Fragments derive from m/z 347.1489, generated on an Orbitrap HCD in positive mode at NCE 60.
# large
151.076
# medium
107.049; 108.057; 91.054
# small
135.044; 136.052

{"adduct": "[M+H]+", "neutral_mass": "346.1416", "formula": "C19H22O6", "precursor_ion": "C19H23O6+", "fragments": "151.076 C9H11O2+, 135.044 C8H7O2+, 108.057 C7H8O+, 107.049 C7H7O+, 91.054 C7H7+", "groups": "ketone; phenol; methoxy; benzene ring", "name": "3-(3,4-dimethoxyphenyl)-1-(2-hydroxy-4,6-dimethoxyphenyl)propan-1-one", "smiles": "COc1cc(O)c(C(=O)CCc2ccc(OC)c(OC)c2)c(OC)c1", "reported_from": "Garcinia nervosa"}
